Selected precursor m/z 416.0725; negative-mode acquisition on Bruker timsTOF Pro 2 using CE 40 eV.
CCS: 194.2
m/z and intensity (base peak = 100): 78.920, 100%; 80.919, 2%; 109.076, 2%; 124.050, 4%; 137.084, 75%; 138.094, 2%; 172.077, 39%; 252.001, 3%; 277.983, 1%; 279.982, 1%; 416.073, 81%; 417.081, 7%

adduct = [M-H]-
neutral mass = 417.0800
precursor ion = C18H19BrN5O2-
fragments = 172.077 C11H10NO-; 137.084 C6H9N4-; 78.920 Br-
diagnostic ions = 78.920 = bromide
formula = C18H20BrN5O2
rdbe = 11
groups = amide, benzene ring, pyrrolidine, aryl bromide
smiles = N1(C(=O)c2ccc(Br)cc2)CCCC1C(=O)Nc1nnc2n1CCCC2
